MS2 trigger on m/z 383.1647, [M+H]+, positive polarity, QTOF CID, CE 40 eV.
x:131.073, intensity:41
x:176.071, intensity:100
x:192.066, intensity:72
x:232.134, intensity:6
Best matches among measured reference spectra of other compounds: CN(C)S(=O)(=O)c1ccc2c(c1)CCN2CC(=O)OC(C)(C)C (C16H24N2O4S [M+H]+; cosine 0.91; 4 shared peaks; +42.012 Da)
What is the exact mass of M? 382.1562
Proposed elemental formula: C18H26N2O5S
Elemental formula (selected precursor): C18H27N2O5S+
Single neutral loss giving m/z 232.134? C4H9NO3S
Name: tert-butyl 2-[5-(morpholine-4-sulfonyl)-2,3-dihydro-1H-indol-1-yl]acetate
Candidate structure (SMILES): CC(C)(C)OC(=O)CN1CCc2cc(S(=O)(=O)N3CCOCC3)ccc21
